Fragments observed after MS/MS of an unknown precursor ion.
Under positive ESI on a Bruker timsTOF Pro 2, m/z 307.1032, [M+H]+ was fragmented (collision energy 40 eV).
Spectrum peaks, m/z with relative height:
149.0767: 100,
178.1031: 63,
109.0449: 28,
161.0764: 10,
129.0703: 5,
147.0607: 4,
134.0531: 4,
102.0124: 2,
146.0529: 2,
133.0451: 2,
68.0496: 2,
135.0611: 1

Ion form [M+H]+; neutral M computed as 307.1032 - 1.0073 = 306.0959.
Mass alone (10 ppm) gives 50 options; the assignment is C14H15FN4OS, error +2.8 ppm, RDBE 9.
Interpreting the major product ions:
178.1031 C11H13FN+, loss of C3H3N3OS
161.0764 C11H10F+, loss of C3H6N4OS
149.0767 C10H10F+, loss of C4H6N4OS
147.0607 C10H8F+, loss of C4H8N4OS
134.0531 C9H7F+, loss of C5H9N4OS
129.0703 C10H9+, loss of C4H7FN4OS
109.0449 C7H6F+, loss of C7H10N4OS; fluorobenzyl
Everything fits 2-[2-(3-fluorophenyl)pyrrolidin-1-yl]-N-(1,3,4-thiadiazol-2-yl)acetamide, C14H15FN4OS, SMILES O=C(CN1CCCC1c1cccc(F)c1)Nc1nncs1.
